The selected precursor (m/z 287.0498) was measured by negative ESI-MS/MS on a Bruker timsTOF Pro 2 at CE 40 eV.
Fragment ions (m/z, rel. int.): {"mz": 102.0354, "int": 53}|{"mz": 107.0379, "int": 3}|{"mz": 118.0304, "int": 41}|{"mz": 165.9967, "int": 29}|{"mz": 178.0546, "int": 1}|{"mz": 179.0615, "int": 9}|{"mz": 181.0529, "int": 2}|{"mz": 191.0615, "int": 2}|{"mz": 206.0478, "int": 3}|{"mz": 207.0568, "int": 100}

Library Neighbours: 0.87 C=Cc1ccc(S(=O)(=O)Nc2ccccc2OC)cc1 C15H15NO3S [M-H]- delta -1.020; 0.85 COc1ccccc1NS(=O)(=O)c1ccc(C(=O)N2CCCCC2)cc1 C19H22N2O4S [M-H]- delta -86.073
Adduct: [M-H]-
Candidate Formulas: C12H6F2N6O (-0.1 ppm), C14H12N2O3S (+0.7 ppm), C11H16ClF3OS (+2.9 ppm), C10H18ClFO4S (-9.6 ppm); 56 CHNOPSFCl formulas within 10 ppm
Formula: C14H12N2O3S
Fragments: 165.9967 C7H4NO2S-; 107.0379 C6H5NO-; 102.0354 C7H4N-
Groups: methoxy, aniline nitrogen, nitrile, sulfonamide, benzene ring
Smiles: COc1ccccc1NS(=O)(=O)c1ccc(C#N)cc1
Name: 4-cyano-N-(2-methoxyphenyl)benzene-1-sulfonamide
